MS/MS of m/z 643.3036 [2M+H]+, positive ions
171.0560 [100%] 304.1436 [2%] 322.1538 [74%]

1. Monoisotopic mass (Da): 321.1477
2. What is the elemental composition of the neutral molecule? C19H19N3O2
3. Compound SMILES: COc1cc(C)c(NC(=O)c2ccn(-c3ccccc3)n2)cc1C
4. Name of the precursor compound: N-(4-methoxy-2,5-dimethylphenyl)-1-phenyl-1H-pyrazole-3-carboxamide
5. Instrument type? Bruker timsTOF Pro 2
6. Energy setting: 40 eV
7. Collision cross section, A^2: 254.2
